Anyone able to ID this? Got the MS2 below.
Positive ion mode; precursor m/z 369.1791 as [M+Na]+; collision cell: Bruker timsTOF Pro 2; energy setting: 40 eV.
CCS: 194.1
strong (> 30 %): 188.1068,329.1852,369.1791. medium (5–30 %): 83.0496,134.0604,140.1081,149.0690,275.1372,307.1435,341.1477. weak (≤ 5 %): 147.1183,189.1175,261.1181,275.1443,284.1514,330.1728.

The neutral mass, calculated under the [M+Na]+ assumption, is 369.1791 - 22.9892 = 346.1899 Da.
38 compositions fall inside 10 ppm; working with C19H26N2O4 (+1.8 ppm; RDBE 8).
Working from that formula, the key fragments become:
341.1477 C17H22N2NaO4+, loss of ethylene (C2H4)
329.1852 C19H25N2O3+, loss of HNaO
188.1068 C12H14NO+, loss of C7H12NNaO3
149.0690 C6H10N2NaO+, loss of C13H16O3
140.1081 C8H14NO+, loss of C11H12NNaO3
134.0604 C8H8NO+, loss of C11H18NNaO3
83.0496 C5H7O+, loss of C14H19N2NaO3
Give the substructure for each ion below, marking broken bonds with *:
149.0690 *N1CCCC1(*)C(=O)NC
Annotation: CNC(=O)C1(COC)CCCN1C(=O)c1ccc(OC2CCC2)cc1, C19H26N2O4
Any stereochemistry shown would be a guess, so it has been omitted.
